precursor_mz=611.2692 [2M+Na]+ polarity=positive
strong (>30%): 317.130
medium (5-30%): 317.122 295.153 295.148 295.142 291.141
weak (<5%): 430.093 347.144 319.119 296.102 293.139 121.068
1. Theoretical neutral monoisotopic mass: 294.1402
2. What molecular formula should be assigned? C15H22N2O2S
3. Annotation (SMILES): CC1CN(CC(=O)N2CCCC2c2cccs2)CCO1
4. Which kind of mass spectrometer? Bruker timsTOF Pro 2
5. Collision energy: 20 eV
6. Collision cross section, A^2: 241.9
